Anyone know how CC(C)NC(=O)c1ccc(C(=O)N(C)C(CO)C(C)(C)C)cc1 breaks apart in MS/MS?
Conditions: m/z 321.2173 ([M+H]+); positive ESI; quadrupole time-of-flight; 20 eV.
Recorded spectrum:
INTENSE, over 30%: 190.0866 [C11H12NO2+] 221.1291 [C12H17N2O2+] 321.2176 [C18H29N2O3+]
MODERATE, 5 to 30%: 114.1279 [C7H16N+] 208.0972 [C11H14NO3+] 290.1758 [C17H24NO3+]
FAINT, up to 5%: 83.0853 [C6H11+] 303.2071 [C18H27N2O2+]
CCS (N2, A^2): 187.4
